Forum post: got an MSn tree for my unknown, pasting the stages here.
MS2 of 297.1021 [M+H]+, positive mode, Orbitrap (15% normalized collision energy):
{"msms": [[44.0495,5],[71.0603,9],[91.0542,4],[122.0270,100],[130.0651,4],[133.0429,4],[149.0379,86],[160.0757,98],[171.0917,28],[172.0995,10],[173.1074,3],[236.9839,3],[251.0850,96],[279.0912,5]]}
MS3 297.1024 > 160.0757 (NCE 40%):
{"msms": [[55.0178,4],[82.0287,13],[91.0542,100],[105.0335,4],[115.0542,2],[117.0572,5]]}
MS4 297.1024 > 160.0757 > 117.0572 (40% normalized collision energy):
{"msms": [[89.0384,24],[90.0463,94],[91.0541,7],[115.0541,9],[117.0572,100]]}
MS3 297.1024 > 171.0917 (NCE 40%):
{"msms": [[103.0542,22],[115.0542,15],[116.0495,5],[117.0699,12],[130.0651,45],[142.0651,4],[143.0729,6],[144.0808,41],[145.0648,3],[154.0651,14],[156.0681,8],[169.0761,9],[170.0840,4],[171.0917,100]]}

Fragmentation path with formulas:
C12H17N4O3S+ -(CH6N2O3S)-> C11H11N2+
Formula	C12H16N4O3S
Smiles	CS(=O)(=O)NCCn1cc(C(O)c2ccccc2)nn1
